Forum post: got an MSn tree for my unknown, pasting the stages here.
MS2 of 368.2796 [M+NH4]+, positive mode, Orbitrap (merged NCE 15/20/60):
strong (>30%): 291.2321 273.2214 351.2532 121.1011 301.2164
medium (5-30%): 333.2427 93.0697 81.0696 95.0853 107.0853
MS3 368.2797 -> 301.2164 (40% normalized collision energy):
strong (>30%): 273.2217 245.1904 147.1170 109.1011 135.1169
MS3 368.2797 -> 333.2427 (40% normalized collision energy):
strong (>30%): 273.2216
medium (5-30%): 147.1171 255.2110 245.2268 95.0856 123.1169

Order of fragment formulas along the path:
C21H38NO4+ -(CH9NO2)-> C20H29O2+
C21H38NO4+ -(H5NO)-> C21H33O3+
FORMULA: C21H34O4
NAME: 1-Naphthalenepentanoic acid, decahydro-5-(methoxycarbonyl)-beta,5,8a-trimethyl-2-methylene-
SMILES: C1CCC2(C)C(CCC(C)CC(=O)O)C(=C)CCC2C1(C)C(=O)OC
